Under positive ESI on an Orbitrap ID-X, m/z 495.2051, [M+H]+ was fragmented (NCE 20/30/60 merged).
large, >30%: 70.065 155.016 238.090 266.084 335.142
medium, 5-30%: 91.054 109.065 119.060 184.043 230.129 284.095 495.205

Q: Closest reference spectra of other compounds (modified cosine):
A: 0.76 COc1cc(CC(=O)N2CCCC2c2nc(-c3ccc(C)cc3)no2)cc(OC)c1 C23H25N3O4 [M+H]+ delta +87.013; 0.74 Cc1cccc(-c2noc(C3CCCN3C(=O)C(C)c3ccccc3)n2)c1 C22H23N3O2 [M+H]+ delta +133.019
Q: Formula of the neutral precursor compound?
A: C26H30N4O4S
Q: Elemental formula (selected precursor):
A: C26H31N4O4S+
Q: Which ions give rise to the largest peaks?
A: 335.142 C17H23N2O3S+; 266.084 C13H16NO3S+; 238.090 C12H16NO2S+; 155.016 C7H7O2S+; 70.065 C4H8N+
Q: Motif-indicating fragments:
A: 70.065 = pyrrolinium (proline/pyrrolidine immonium)
Q: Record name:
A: 1-(4-METHYLBENZENESULFONYL)-3-{2-[3-(2-METHYLPHENYL)-1,2,4-OXADIAZOL-5-YL]PYRROLIDINE-1-CARBONYL}PIPERIDINE
Q: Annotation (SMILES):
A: O=S(=O)(c1ccc(C)cc1)N1CCCC(C(=O)N2CCCC2c2nc(-c3ccccc3C)no2)C1
